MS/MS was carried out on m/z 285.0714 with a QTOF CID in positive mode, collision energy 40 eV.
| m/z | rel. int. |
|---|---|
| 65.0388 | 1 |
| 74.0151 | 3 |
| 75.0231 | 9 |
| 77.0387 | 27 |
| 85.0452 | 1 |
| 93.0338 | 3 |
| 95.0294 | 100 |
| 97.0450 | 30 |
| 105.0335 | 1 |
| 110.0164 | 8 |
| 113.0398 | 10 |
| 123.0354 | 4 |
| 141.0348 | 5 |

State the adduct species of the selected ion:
[M+H]+
Exact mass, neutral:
284.0631
Formulas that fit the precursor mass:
C13H17O3PS (+1.8 ppm), C11H18ClFO3S (-2.8 ppm), C12H13FN2O3S (+3.6 ppm), C8H13FN2O8 (-5.2 ppm), C12H13F5S (-5.9 ppm); 49 CHNOPSFCl formulas within 10 ppm
Molecular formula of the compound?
C12H13FN2O3S
Parent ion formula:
C12H14FN2O3S+
Marker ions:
77.0387 = phenyl
How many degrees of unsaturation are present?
7
SMILES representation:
COc1ccc(F)cc1S(=O)(=O)n1nc(C)cc1C
